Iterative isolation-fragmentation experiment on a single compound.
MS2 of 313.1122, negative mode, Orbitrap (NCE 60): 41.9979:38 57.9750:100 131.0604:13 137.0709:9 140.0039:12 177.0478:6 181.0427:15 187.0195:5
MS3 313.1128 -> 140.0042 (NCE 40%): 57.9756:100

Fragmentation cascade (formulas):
C16H17N4OS- -(C11H13N2)-> C5H4N2OS-
Adduct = [M-H]-
Formula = C16H18N4OS
Smiles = CCCc1cc(=O)nc(SCc2nc3ccccc3n2C)[nH]1
